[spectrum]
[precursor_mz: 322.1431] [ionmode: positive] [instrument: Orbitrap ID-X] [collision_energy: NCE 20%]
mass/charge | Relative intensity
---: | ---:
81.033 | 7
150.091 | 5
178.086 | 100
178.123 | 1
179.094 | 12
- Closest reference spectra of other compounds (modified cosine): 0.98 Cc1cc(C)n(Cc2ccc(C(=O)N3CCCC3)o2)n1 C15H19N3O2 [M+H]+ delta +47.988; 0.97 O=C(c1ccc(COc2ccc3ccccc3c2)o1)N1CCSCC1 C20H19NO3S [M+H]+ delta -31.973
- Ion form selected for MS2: [M+H]+
- Formula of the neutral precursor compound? C20H19NO3
- Product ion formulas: 179.094 C10H13NO2+; 178.086 C10H12NO2+; 150.091 C9H12NO+; 81.033 C5H5O+
- Which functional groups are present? amide; benzene ring; pyrrolidine; furan
- Structure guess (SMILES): c1(COc2cccc3ccccc23)ccc(C(=O)N2CCCC2)o1
